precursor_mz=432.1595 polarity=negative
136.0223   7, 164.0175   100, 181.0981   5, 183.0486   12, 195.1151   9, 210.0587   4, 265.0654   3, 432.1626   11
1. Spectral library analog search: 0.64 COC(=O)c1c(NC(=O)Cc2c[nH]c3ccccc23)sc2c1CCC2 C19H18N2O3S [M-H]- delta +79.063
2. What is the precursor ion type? [M-H]-
3. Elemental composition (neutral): C21H27N3O5S
4. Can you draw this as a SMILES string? CCOC(=O)c1c(NC(=O)CN2C(=O)NC3(CCC(C)CC3)C2=O)sc2c1CCC2
5. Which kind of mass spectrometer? Bruker timsTOF Pro 2
6. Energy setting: 40 eV
7. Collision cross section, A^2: 204.4
